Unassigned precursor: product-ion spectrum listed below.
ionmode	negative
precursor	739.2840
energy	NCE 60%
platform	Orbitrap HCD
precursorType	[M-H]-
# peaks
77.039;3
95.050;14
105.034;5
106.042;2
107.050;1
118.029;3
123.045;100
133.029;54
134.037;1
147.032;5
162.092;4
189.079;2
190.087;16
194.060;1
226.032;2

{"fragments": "190.087 C11H12NO2-; 162.092 C10H12NO-; 133.029 C8H5O2-; 105.034 C7H5O-; 95.050 C6H7O-", "formula": "C37H48N4O8S2", "class": "Amino acids, peptides, and analogues", "name": "Odevixibat", "smiles": "CCCCC1(CCCC)CN(c2ccccc2)c2cc(SC)c(OCC(=O)NC(C(=O)NC(CC)C(=O)O)c3ccc(O)cc3)cc2S(=O)(=O)N1"}
